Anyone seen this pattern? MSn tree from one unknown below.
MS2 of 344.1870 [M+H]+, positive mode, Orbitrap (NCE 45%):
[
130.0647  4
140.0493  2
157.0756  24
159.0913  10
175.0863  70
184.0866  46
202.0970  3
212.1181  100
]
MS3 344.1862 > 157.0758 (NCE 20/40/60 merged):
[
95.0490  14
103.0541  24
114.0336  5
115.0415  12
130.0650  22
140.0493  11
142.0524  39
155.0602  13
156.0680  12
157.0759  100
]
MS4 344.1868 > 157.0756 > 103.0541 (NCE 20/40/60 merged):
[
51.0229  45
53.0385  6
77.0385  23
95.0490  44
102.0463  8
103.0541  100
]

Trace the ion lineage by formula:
C21H22N5+ -(C11H13N3)-> C10H9N2+ -(C2H2N2)-> C8H7+
Suggest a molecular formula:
C21H21N5
SMILES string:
Cc1nc2ccccc2n1C1CN(c2nc3c(cc2C#N)CCCC3)C1
